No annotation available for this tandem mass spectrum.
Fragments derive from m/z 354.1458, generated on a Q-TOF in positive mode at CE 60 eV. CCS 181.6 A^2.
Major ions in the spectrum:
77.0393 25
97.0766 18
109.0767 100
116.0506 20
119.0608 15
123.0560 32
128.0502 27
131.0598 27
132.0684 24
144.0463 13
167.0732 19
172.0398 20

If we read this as [M+H]+, the neutral should be 354.1458 - 1.0073 = 353.1385 Da.
Accurate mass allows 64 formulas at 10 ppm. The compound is C19H19N3O4 (+2.7 ppm, 12 rings plus double bonds).
Consistent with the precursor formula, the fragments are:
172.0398 C10H6NO2+, loss of C9H14N2O2
132.0684 C8H8N2+, loss of C11H12NO4
131.0598 C8H7N2+, loss of C11H13NO4
123.0560 C6H7N2O+, loss of C13H13NO3
119.0608 C7H7N2+, loss of C12H13NO4
116.0506 C8H6N+, loss of C11H14N2O4
109.0767 C6H9N2+, loss of C13H11NO4
97.0766 C5H9N2+, loss of C14H11NO4
77.0393 C6H5+, loss of C13H15N3O4; phenyl
Possible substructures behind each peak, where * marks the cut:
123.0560 *OC(*)c1cn(C)nc1C
109.0767 *C(*)c1cn(C)nc1C
97.0766 *c1cn(C)nc1C
The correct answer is N-[(2R,3S)-2-(1,3-dimethyl-1H-pyrazol-4-yl)oxolan-3-yl]-1-oxo-1H-isochromene-4-carboxamide, C19H19N3O4, SMILES Cc1nn(C)cc1C1OCCC1NC(=O)c1coc(=O)c2ccccc12.
